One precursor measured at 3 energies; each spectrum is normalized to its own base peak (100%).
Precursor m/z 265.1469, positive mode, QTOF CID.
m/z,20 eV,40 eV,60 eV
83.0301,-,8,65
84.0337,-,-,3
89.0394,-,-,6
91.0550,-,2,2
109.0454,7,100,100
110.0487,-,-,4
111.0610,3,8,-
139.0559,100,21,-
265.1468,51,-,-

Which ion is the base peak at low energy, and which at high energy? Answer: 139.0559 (C8H8FO+) and 109.0454 (C7H6F+), respectively.
Adduct: [M+H]+
Fragments: 139.0559 C8H8FO+, 109.0454 C7H6F+, 83.0301 C5H4F+
Formula: C13H17FN4O
Smiles: COc1ccc(F)cc1CNc1nnc(C(C)C)[nH]1
Name: N-[(5-fluoro-2-methoxyphenyl)methyl]-5-(propan-2-yl)-4H-1,2,4-triazol-3-amine
